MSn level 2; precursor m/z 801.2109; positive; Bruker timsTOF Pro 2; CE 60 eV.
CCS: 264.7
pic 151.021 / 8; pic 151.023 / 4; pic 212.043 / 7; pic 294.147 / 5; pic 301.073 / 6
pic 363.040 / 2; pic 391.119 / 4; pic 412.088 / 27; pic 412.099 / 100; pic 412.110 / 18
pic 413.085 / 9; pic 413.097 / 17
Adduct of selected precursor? [2M+Na]+. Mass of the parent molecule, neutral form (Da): 389.1100. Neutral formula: C18H14F3N5O2. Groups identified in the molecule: amide, benzene ring, aryl fluoride. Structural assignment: CN(CC(=O)Nc1ccc(F)c(F)c1F)C(=O)c1cnn(-c2ccccc2)n1.
